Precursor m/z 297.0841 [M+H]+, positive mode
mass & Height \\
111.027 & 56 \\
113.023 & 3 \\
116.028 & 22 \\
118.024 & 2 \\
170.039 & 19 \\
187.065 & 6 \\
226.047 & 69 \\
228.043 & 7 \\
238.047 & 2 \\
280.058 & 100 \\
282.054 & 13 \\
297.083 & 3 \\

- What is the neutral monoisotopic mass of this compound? 296.0766
- Give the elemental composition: C12H16N4OS2
- Major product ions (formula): 280.058 C12H14N3OS2+, 226.047 C9H12N3S2+, 111.027 C6H7S+
- Report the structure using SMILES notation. Cc1nnc(SCCC(N)=O)n1CCc1cccs1
- Which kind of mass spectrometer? Bruker timsTOF Pro 2
- Energy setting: 20 eV
- Collision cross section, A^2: 158.9
